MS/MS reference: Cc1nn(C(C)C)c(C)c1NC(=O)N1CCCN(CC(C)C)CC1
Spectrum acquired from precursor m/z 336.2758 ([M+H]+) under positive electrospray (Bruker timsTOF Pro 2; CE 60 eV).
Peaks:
m/z 181.1085 / 21, 157.1702 / 40, 155.1544 / 27, 155.1175 / 8, 138.0658 / 32, 129.1401 / 50, 114.1293 / 56, 110.0720 / 82, 101.1087 / 31, 100.1142 / 37, 98.0856 / 33, 86.0978 / 100, 82.0664 / 38.
CCS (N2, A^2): 187.1
